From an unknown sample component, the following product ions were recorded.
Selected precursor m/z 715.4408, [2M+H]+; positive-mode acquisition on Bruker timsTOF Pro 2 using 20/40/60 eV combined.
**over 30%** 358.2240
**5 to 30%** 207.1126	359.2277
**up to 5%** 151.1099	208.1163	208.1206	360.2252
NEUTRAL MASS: 357.2165
PRECURSOR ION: C38H55N10O4+
FRAGMENTS: 358.2240 C19H28N5O2+, 207.1126 C11H15N2O2+
FORMULA: C19H27N5O2
RDBE: 9
GROUPS: amide, pyridine, pyrazole
SMILES: CCn1nc(C(=O)NCc2ccnc(N(C)C)c2)c2c1C(C)OC(C)C2
